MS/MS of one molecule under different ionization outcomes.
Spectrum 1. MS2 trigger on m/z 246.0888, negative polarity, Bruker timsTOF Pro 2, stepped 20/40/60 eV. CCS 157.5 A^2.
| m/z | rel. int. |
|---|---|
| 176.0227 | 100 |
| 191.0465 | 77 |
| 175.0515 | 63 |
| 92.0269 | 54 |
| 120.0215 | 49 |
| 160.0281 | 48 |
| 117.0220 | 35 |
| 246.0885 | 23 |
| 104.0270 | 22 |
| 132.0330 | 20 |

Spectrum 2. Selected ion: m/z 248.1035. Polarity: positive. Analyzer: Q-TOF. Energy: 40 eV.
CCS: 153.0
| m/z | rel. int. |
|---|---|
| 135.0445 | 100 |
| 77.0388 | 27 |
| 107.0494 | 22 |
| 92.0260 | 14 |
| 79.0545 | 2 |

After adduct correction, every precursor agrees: 247.0961 from 246.0888 as [M-H]-, 247.0962 from 248.1035 as [M+H]+.
Q: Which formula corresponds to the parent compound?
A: C12H13N3O3
Q: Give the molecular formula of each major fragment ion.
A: from the [M+H]+ precursor, 135.0445 C8H7O2+, 107.0494 C7H7O+, 92.0260 C4H2N3+, 77.0388 C6H5+
Q: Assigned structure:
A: CCc1nonc1NC(=O)c1ccc(OC)cc1
